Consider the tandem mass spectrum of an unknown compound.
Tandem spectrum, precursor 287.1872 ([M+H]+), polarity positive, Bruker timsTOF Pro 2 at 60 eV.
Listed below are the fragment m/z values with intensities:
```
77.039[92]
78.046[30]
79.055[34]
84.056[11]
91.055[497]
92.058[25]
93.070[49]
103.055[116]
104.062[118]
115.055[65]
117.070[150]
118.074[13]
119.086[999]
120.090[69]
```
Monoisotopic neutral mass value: 286.1794. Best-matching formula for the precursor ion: C16H23N4O+. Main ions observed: 119.086 C9H11+, 117.070 C9H9+, 91.055 C7H7+. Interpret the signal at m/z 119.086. C9H11+. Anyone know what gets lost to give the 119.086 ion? C7H12N4O. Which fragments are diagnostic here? 91.055 = benzyl/tropylium; 77.039 = phenyl. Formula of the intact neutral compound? C16H22N4O. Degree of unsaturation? 8. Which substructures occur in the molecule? tertiary amine, benzene ring, morpholine. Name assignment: 4-[(2,3-dimethylphenyl)methyl]-3-(1-methyl-1H-1,2,4-triazol-5-yl)morpholine. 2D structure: Cc1cccc(CN2CCOCC2c2ncnn2C)c1C.
